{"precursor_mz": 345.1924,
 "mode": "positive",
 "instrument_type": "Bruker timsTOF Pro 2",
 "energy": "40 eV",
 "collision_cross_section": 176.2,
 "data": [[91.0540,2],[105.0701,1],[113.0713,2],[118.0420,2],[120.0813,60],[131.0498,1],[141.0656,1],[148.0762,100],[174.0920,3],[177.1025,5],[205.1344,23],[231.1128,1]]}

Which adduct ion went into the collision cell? [M+H]+. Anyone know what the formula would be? C18H24N4O3. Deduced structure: CNC(=O)c1ccc(CN(C(=O)CNC(=O)NC2CC2)C2CC2)cc1.
